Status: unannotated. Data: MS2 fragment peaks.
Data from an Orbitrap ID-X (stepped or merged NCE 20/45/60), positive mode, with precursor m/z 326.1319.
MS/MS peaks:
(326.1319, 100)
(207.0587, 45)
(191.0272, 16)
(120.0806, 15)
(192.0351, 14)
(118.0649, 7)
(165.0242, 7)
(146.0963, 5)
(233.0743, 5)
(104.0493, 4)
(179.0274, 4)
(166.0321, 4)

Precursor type [M+H]+; M(neutral) = 326.1319 - 1.0073 = 325.1246 Da.
22 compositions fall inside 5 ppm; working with C18H19N3OS (-0.8 ppm; RDBE 11).
Explained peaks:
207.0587 C10H11N2OS+, loss of C8H9N
192.0351 C9H8N2OS+, loss of C9H12N
191.0272 C9H7N2OS+, loss of C9H13N
120.0806 C8H10N+, loss of C10H10N2OS
118.0649 C8H8N+, loss of C10H12N2OS
Annotation: COc1cccc2sc(N3CCN(c4ccccc4)CC3)nc12, C18H19N3OS
